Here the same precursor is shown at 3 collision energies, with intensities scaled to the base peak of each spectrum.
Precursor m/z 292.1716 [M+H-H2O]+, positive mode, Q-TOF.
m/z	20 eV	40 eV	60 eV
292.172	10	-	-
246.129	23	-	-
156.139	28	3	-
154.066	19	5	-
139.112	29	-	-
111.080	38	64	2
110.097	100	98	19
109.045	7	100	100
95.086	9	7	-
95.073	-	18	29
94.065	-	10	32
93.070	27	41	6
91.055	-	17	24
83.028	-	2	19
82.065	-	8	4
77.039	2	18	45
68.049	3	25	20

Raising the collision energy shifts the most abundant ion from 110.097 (C7H12N+) to 109.045 (C7H6F+).
Fragments: 246.129 C15H17FNO+, 156.139 C9H18NO+, 154.066 C8H9FNO+, 139.112 C9H15O+, 111.080 C7H11O+, 110.097 C7H12N+, 109.045 C7H6F+, 95.073 C6H9N+
Formula: C17H24FNO3
Smiles: CCOC1CC(O)(CNC(=O)Cc2cccc(F)c2)C1(C)C
